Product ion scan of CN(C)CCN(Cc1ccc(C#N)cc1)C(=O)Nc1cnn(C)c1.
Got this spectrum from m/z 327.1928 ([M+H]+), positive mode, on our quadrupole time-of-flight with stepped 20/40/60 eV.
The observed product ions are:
72.0816[40] (C4H10N+) | 89.0393[7] (C7H5+) | 116.0500[59] (C8H6N+) | 159.0923[24] (C10H11N2+) | 166.0855[6] (C7H10N4O+) | 204.1506[100] (C12H18N3+) | 282.1358[26] (C15H16N5O+)
CCS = 188.5
